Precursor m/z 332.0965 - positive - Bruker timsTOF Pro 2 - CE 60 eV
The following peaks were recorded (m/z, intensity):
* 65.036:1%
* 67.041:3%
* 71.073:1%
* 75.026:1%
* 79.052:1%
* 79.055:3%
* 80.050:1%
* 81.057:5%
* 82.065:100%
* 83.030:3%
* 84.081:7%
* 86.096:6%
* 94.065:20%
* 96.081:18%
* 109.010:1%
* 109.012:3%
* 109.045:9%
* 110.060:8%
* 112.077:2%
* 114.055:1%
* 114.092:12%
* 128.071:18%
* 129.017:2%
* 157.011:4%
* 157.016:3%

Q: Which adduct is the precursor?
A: [M+H]+
Q: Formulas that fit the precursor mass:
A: C14H18FNO5S (+0.8 ppm), C13H16F2N3O3P (-1.5 ppm), C9H19ClFN5O3S (+3.3 ppm), C16H20Cl2FNO (-4.2 ppm); 62 CHNOPSFCl formulas within 10 ppm
Q: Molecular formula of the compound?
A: C14H18FNO5S
Q: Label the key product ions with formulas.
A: 128.071 C6H10NO2+, 114.092 C6H12NO+, 96.081 C6H10N+, 94.065 C6H8N+, 82.065 C5H8N+
Q: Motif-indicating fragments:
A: 109.045 = fluorobenzyl
Q: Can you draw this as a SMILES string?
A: Cc1ccc(S(=O)(=O)N2CC(C)(C)OCC2C(=O)O)cc1F
